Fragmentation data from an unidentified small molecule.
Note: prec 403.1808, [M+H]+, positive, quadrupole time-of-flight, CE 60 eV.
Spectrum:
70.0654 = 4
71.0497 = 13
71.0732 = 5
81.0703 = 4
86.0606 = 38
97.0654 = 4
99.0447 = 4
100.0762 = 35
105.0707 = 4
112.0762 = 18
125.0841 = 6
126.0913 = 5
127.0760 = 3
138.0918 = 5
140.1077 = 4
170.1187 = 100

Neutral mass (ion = [M+H]+): 403.1808 - 1.0073 = 402.1735 Da.
Accurate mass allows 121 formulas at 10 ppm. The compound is C20H26N4O3S (+2.4 ppm, 10 rings plus double bonds).
Breaking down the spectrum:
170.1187 C9H16NO2+, loss of C11H11N3OS
138.0918 C8H12NO+, loss of C12H15N3O2S
126.0913 C7H12NO+, loss of C13H15N3O2S
112.0762 C6H10NO+, loss of C14H17N3O2S
100.0762 C5H10NO+, loss of C15H17N3O2S; methylene-morpholinium
97.0654 C6H9O+, loss of C14H18N4O2S
86.0606 C4H8NO+, loss of C16H19N3O2S
71.0732 C4H9N+, loss of C16H18N3O3S
71.0497 C4H7O+, loss of C16H20N4O2S
Correct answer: Cc1ccc(CNC(=O)c2nnc(CN3CCOC4(CCCOC4)C3)s2)cc1 with formula C20H26N4O3S
Positional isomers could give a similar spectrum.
